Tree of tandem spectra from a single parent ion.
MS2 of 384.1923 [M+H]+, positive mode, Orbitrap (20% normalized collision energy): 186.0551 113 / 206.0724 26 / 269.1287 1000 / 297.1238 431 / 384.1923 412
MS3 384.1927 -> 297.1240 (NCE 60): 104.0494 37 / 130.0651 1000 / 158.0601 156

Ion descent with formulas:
C21H26N3O4+ -(C4H9NO)-> C17H17N2O3+
Neutral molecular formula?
C21H25N3O4
2D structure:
Cc1nc(-c2ccccc2)oc1C(=O)N1CCCCC1C(=O)N1CCOCC1
